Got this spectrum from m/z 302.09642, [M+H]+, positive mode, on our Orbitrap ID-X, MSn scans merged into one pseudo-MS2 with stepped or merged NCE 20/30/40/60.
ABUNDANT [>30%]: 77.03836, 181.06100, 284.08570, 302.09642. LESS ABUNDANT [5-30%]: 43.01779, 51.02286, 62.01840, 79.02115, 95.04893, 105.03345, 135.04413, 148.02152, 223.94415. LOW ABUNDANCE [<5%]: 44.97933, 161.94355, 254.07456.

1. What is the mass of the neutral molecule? 301.0885
2. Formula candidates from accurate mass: C10H18F2NO5P (+0.3 ppm), C11H18ClF2NO4 (-0.3 ppm), C15H15N3O2S (+2.1 ppm), C20H12FNO (-3.8 ppm); 22 CHNOPSFCl formulas within 5 ppm
3. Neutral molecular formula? C15H15N3O2S
4. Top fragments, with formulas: 284.08570 C15H14N3OS+, 254.07456 C14H12N3S+, 148.02152 C8H6NS+, 105.03345 C7H5O+, 77.03836 C6H5+, 44.97933 CHS+, 43.01779 C2H3O+
5. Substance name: N-[2-(methylsulfanyl)phenyl]-5H,7H,8H-pyrano[4,3-c]pyridazine-3-carboxamide
6. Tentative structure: CSc1ccccc1NC(=O)c1cc2c(nn1)CCOC2
